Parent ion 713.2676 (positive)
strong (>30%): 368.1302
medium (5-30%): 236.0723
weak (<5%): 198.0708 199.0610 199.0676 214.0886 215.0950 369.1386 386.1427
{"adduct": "[2M+Na]+", "formula": "C19H23NO3S", "fragments": "368.1302 C19H23NNaO3S+, 236.0723 C10H15NNaO2S+", "smiles": "CC(C)(C)c1ccc(S(=O)(=O)NC2c3ccccc3CC2O)cc1", "instrument": "Bruker timsTOF Pro 2", "collision_energy": "60 eV", "ccs": "277.4"}
